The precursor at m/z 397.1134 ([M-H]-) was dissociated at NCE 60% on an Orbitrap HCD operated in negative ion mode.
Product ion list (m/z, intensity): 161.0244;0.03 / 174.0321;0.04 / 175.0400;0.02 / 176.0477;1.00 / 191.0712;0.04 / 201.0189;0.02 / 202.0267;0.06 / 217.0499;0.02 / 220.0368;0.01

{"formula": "C18H22O10", "smiles": "COc1cc2occc2c(OC2OC(CO)C(O)C(O)C2O)c1CCC(=O)O"}
